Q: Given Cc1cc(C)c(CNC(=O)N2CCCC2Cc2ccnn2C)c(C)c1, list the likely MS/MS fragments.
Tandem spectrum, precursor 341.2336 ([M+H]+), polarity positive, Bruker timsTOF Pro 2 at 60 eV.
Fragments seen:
m/z: 70.0657 91.0548 95.0607 97.0766 105.0704 117.0702 133.1015
relative abundance: 0.31 0.15 0.12 0.14 0.34 0.11 1.00
ann: [C4H8N+] [C7H7+] [C5H7N2+] [C5H9N2+] [C8H9+] [C9H9+] [C10H13+]
